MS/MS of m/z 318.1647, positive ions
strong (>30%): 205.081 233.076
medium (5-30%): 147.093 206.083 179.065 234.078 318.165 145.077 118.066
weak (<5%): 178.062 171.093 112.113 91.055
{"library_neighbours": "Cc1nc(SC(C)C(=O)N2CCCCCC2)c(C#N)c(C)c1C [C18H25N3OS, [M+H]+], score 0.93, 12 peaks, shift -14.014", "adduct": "[M+H]+", "neutral_mass": "317.1562", "formula": "C17H23N3OS", "fragments": "233.076 C12H13N2OS+, 205.081 C11H13N2S+, 179.065 C9H11N2S+, 147.093 C9H11N2+, 145.077 C9H9N2+, 118.066 C8H8N+", "rdbe": "8", "name": "2-[(3-cyano-4,5,6-trimethylpyridin-2-yl)sulfanyl]-N-cyclopentylpropanamide", "smiles": "N#Cc1c(SC(C)C(=O)NC2CCCC2)nc(C)c(C)c1C", "instrument": "Bruker timsTOF Pro 2", "collision_energy": "stepped 20/40/60 eV", "ccs": "182.5"}
